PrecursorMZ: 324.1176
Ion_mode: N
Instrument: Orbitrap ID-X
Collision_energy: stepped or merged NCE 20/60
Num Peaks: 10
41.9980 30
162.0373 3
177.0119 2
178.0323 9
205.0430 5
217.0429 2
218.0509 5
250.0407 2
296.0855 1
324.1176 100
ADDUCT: [M-H]-
NEUTRAL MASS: 325.1249
PRECURSOR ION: C18H18N3OS-
FORMULA: C18H19N3OS
SMILES: Cc1ccc(NCc2nc3sc4c(c3c(=O)[nH]2)CCCC4)cc1
